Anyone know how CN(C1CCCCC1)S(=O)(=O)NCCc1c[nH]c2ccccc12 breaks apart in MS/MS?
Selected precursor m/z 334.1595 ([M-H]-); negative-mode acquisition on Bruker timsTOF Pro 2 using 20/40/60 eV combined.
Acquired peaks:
ProductMz               Relative intensity (%)  label
-----------------------------------------------------------------------
64.971                  5                       HO2S-
77.966                  4                       NO2S-
78.974                  31                      HNO2S-
79.981                  5                       H2NO2S-
91.982                  33                      CH2NO2S-
109.008                 9
157.077                 19                      C10H9N2-
191.086                 100                     C7H15N2O2S-
221.039                 47                      C10H9N2O2S-
334.160                 12                      C17H24N3O2S-
